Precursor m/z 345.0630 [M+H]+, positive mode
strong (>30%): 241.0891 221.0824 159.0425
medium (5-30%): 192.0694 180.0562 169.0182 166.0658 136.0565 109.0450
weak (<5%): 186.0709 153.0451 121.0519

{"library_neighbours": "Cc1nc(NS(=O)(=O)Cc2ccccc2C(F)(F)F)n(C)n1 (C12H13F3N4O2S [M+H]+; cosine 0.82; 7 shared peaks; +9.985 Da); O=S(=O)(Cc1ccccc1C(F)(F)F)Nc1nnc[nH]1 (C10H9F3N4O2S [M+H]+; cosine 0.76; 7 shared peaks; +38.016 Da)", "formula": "C13H11F3N4O2S", "smiles": "Cc1n[nH]c(NS(=O)(=O)Cc2ccccc2C(F)(F)F)c1C#N", "instrument": "Bruker timsTOF Pro 2", "collision_energy": "40 eV", "ccs": "168.0"}
